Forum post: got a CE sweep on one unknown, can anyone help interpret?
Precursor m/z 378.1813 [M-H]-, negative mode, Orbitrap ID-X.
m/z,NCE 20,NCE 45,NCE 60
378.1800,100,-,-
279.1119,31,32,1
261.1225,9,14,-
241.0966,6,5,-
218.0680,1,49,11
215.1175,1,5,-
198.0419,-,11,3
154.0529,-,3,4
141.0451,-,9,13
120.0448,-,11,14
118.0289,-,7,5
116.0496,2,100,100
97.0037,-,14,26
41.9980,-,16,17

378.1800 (C22H24N3O3-) rules the low-energy spectrum, and 116.0496 (C8H6N-) rules the high-energy one.
1. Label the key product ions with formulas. 261.1225 C14H17N2O3-, 218.0680 C11H10N2O3-, 198.0419 C11H6N2O2-, 141.0451 C9H5N2-, 120.0448 C7H6NO-, 116.0496 C8H6N-, 41.9980 CNO-
2. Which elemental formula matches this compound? C22H25N3O3
3. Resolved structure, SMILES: COc1ccc(CNC(=O)C(NC(=O)c2cc3ccccc3[nH]2)C(C)C)cc1
4. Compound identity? EiM08-08769
